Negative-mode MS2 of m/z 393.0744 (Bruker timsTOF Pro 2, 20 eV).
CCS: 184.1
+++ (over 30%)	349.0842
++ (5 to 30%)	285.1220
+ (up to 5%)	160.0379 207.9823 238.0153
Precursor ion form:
[M-H]-
What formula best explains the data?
C15H17F3N2O5S
Loss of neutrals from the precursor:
CO2 (carbon dioxide) to 349.0842
Groups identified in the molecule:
carboxylic acid; amide; sulfonamide; benzene ring; trifluoromethyl
Write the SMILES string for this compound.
CN(C1(C(N)=O)CCCC1)S(=O)(=O)c1ccc(C(=O)O)c(C(F)(F)F)c1
